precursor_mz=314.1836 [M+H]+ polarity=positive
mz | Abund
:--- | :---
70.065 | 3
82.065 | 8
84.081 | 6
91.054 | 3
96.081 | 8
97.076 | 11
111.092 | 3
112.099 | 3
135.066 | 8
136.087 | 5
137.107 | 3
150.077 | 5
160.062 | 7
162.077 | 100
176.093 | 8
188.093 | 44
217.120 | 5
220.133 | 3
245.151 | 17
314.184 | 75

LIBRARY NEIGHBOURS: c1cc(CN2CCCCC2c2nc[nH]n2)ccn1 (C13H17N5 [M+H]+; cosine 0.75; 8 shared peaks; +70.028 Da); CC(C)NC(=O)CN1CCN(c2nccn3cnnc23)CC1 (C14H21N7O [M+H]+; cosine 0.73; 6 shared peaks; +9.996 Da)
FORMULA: C14H19N9
FRAGMENTS: 245.151 C12H17N6+; 188.093 C9H10N5+; 162.077 C7H8N5+
GROUPS: tertiary amine
NAME: N-methyl-1-{3-methyl-[1,2,4]triazolo[4,3-b]pyridazin-6-yl}-N-[2-(1H-1,2,3-triazol-1-yl)ethyl]azetidin-3-amine
SMILES: Cc1nnc2ccc(N3CC(N(C)CCn4ccnn4)C3)nn12
INSTRUMENT: Orbitrap ID-X
COLLISION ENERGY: 30% (normalized)
